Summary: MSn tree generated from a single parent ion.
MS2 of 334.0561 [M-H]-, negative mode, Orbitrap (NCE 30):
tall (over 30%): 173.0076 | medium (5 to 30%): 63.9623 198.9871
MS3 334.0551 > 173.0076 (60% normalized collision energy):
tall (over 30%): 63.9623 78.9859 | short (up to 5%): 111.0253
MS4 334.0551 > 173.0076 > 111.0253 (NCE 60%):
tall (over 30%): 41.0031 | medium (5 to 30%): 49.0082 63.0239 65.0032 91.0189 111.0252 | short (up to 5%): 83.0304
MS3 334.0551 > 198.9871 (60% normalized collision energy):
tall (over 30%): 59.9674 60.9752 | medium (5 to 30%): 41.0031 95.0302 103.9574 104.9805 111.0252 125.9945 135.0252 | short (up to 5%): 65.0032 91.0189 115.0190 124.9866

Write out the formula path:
C16H13FNO4S- -(C9H7NO2)-> C7H6FO2S- -(CH2OS)-> C6H4FO-
C16H13FNO4S- -(C8H9NO)-> C8H4FO3S-
1. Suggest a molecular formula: C16H14FNO4S
2. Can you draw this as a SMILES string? CC(=O)c1cccc(NC(=O)CS(=O)(=O)c2ccc(F)cc2)c1
